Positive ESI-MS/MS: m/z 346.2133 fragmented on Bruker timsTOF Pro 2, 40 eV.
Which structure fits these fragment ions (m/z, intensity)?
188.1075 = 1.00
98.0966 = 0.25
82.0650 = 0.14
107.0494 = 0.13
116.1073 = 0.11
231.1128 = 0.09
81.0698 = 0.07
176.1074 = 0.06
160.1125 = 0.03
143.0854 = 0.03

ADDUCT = [M+H]+
FORMULA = C19H27N3O3
SMILES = O=C(NCc1ccc(N2CCCCC2=O)cc1)NC1CCCCC1O
